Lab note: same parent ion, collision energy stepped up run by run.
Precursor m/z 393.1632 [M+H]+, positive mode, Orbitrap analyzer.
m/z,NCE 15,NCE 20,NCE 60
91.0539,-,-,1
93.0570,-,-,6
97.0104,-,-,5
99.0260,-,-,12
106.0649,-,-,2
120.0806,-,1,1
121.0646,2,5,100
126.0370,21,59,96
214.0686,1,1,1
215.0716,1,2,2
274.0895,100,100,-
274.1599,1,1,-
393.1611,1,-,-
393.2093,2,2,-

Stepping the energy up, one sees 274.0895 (C15H16NO2S+) lose its lead to 121.0646 (C8H9O+).
{"fragments": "274.0895 C15H16NO2S+, 126.0370 C6H8NS+, 121.0646 C8H9O+, 99.0260 C5H7S+", "formula": "C23H24N2O2S", "smiles": "COc1ccc(CC(=O)NCC(c2cccs2)N2CCc3ccccc32)cc1"}
